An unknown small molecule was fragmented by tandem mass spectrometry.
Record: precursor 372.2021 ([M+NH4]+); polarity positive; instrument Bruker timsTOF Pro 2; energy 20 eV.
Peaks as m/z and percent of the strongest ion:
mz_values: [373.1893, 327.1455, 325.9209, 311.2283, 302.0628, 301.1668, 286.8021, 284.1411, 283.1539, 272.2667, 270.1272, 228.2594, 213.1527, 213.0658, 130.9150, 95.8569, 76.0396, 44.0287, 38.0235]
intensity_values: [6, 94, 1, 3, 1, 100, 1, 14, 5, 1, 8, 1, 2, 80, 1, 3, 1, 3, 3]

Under [M+NH4]+, neutral M equals 372.2021 - 18.0338 = 354.1683 Da.
Accurate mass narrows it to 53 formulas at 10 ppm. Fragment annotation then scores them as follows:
C19H22N4O3 -2.6 ppm, 92%
C11H24ClFN8O2 -3.4 ppm, 93%
C14H25F3N4OS -5.2 ppm, 93%
In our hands C19H22N4O3 and C11H24ClFN8O2 covered the product ions equally; we went with C19H22N4O3 (-2.6 ppm, RDBE 11).
Top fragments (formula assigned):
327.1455 C17H19N4O3+, loss of C2H7N
301.1668 C16H21N4O2+, loss of C3H5NO
284.1411 C16H18N3O2+, loss of C3H8N2O
283.1539 C16H19N4O+, loss of C3H7NO2
213.0658 C12H9N2O2+, loss of C7H17N3O
Formula C19H22N4O3 - structure C1CCC12NC(=O)CCC2NC(=O)c1cc(=O)n(-c2ccc(C)cc2)[nH]1.
Stereochemistry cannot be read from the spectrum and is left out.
